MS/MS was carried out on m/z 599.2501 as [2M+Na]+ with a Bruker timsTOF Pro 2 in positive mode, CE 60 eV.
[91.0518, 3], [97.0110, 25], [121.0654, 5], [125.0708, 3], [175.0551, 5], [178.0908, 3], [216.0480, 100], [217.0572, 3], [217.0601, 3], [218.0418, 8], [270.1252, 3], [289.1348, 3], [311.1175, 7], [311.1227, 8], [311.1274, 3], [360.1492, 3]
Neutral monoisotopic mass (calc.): 288.1296. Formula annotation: C16H20N2OS. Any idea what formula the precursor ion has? C32H40N4NaO2S2+. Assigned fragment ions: 216.0480 C12H10NOS+; 97.0110 C5H5S+. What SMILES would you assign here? CCN(CC)C(=O)c1ccc(NCc2cccs2)cc1.
